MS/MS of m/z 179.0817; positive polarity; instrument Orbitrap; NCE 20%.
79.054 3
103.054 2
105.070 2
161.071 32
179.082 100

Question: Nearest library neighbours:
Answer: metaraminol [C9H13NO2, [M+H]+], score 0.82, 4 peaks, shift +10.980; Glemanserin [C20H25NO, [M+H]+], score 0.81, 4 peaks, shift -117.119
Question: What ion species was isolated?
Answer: [M+H]+
Question: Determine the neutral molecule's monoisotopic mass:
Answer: 178.0742
Question: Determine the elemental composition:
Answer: C9H10N2O2
Question: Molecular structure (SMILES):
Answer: O=C(O)c1cc2n(n1)CC1(CC1)C2
